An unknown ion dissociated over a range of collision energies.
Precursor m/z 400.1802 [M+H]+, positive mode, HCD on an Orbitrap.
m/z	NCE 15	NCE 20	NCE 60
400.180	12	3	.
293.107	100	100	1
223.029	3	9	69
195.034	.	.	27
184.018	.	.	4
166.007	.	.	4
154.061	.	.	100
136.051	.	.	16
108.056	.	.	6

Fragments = 293.107 C13H17N4O2S+; 223.029 C8H7N4O2S+; 195.034 C7H7N4OS+
Formula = C20H25N5O2S
Smiles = CC(C)CCn1c(SCC(=O)N(C)c2ccccc2)nc2cn(C)nc2c1=O
